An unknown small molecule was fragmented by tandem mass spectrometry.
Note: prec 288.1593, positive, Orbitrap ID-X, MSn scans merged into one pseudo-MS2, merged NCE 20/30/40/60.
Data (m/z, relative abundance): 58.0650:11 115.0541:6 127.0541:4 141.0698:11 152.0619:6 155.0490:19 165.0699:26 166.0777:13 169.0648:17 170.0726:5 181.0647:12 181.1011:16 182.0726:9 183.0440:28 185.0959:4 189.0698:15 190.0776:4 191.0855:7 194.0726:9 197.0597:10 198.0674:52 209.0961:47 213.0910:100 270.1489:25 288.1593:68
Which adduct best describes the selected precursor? [M+H]+. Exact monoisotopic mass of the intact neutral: 287.1521. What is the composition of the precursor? C17H22NO3+. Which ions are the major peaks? 270.1489 C17H20NO2+, 213.0910 C14H13O2+, 209.0961 C15H13O+, 198.0674 C13H10O2+, 183.0440 C12H7O2+, 169.0648 C12H9O+, 165.0699 C13H9+, 155.0490 C11H7O+. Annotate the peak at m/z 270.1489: C17H20NO2+. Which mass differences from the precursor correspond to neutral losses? H2O (water) to 270.1489. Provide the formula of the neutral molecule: C17H21NO3. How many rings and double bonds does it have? 8. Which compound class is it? Amaryllidaceae alkaloids / Galanthamine-type amaryllidaceae alkaloids. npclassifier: Alkaloids; Tyrosine alkaloids. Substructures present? alcohol; methoxy; tertiary amine; benzene ring. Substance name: Epigalantamine. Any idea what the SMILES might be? c12c(OC)ccc3c1C1(C=CC(O)CC1O2)CCN(C)C3. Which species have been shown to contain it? Narcissus confusus, Lycoris sanguinea, Lycoris radiata, Leucojum aestivum, among others.
